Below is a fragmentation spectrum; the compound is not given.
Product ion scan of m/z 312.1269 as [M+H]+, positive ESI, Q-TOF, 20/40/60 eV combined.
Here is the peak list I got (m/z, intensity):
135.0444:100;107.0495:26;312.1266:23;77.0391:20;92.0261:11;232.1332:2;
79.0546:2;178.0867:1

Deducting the [M+H]+ adduct from the precursor gives 312.1269 - 1.0073 = 311.1196 Da.
Elemental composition C15H21NO4S (+1.6 ppm, RDBE 6), picked from 35 formulas within 10 ppm.
Sub-formulas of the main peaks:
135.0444 C8H7O2+, loss of C7H15NO2S; methylenedioxybenzyl or methoxybenzoyl
107.0495 C7H7O+, loss of C8H15NO3S
92.0261 C6H4O+, loss of C9H18NO3S
77.0391 C6H5+, loss of C9H17NO4S; phenyl
Cleavage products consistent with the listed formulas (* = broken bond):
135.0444 *C(=O)c1cccc(OC)c1
107.0495 *c1cccc(OC)c1
92.0261 *Oc1cccc(*)c1
77.0391 *c1cccc(*)c1
Our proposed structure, COc1cccc(C(=O)N2CCCC(CS(C)(=O)=O)C2)c1, matches the formula C15H21NO4S.
